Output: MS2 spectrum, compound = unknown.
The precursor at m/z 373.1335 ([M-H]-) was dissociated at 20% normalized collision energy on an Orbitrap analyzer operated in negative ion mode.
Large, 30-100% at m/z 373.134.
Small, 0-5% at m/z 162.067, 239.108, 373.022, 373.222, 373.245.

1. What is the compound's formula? C18H22N4O3S
2. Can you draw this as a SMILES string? Cc1c(NC(=O)c2ccc(S(=O)(=O)N3CCCC3)cc2)n[nH]c1C1CC1
